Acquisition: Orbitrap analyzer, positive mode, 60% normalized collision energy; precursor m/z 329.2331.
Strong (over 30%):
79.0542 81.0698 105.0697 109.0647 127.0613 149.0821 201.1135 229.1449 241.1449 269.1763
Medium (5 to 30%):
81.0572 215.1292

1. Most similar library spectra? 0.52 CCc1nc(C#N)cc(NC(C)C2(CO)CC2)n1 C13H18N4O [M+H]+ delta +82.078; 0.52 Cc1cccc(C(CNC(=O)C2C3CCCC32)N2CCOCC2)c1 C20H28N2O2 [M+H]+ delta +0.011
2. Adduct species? [M+H]+
3. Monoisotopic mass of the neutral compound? 328.2263
4. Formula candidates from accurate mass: C19H36S2 (-0.1 ppm), C9H26F2N10O (-0.3 ppm), C19H28N4O (-1.5 ppm), C12H25FN10 (+3.2 ppm), C16H29FN4O2 (-5.0 ppm); 8 CHNOPSFCl formulas within 5 ppm
5. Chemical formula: C19H28N4O
6. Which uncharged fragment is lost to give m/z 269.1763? C3H8O
7. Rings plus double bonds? 8
8. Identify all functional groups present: methoxy; benzene ring; piperidine
9. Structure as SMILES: CCn1c(Cc2ccccc2C)nnc1N1CCCC(C)(OC)C1
